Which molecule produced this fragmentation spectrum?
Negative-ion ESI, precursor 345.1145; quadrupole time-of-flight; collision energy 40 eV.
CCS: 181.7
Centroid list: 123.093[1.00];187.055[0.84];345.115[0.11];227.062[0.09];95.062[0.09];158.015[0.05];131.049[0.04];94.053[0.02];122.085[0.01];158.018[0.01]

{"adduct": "[M-H]-", "neutral_mass": "346.1212", "formula": "C15H18N6O2S", "groups": "aniline nitrogen; sulfonamide; benzene ring; pyrazole", "smiles": "CCn1nc(C)c(S(=O)(=O)Nc2ncn(-c3ccccc3)n2)c1C"}
